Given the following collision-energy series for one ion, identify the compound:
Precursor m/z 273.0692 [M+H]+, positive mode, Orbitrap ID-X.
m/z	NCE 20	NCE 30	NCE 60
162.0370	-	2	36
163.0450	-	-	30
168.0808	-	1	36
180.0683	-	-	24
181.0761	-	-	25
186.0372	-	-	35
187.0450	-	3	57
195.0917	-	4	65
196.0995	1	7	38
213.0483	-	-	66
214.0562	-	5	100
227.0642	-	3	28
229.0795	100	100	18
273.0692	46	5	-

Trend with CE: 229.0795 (C13H13N2S+) dominant early, 214.0562 (C12H10N2S+) dominant late.
FRAGMENTS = 229.0795 C13H13N2S+, 227.0642 C13H11N2S+, 214.0562 C12H10N2S+, 213.0483 C12H9N2S+, 163.0450 C9H9NS+, 162.0370 C9H8NS+
FORMULA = C14H12N2O2S
SMILES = Cc1cc(C)c2c(-n3cccc3)c(C(=O)O)sc2n1
